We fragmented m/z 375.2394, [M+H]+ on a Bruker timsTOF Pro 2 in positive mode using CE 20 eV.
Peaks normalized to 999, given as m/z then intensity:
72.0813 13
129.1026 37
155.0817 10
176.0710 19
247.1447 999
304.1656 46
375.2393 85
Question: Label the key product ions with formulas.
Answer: 304.1656 C16H22N3O3+, 247.1447 C14H19N2O2+, 129.1026 C6H13N2O+
Question: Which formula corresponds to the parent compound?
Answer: C20H30N4O3
Question: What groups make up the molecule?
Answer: amide, methoxy, tertiary amine, urea, benzene ring, pyrrolidine
Question: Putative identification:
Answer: N1-[2-(3-methoxyphenyl)-2-(pyrrolidin-1-yl)ethyl]-N2-methylpyrrolidine-1,2-dicarboxamide
Question: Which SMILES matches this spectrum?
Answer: CNC(=O)C1CCCN1C(=O)NCC(c1cccc(OC)c1)N1CCCC1
